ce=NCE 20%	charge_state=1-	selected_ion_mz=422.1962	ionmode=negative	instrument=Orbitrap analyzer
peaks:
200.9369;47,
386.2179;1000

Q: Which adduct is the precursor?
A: [M+Cl]-
Q: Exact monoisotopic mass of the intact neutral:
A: 387.2270
Q: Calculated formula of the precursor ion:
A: C20H29ClN5O3-
Q: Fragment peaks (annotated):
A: 386.2179 C20H28N5O3-
Q: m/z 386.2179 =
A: C20H28N5O3-
Q: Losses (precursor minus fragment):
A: ClH (hydrogen chloride) to 386.2179
Q: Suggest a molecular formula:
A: C20H29N5O3
Q: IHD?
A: 9
Q: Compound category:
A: Piperazines
Q: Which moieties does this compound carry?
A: methoxy; tertiary amine; aniline nitrogen; benzene ring; piperazine; pyrimidine
Q: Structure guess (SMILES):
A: Cn1c(=O)cc(NCCCN2CCN(c3ccccc3OC)CC2)n(C)c1=O
Q: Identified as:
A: urapidil
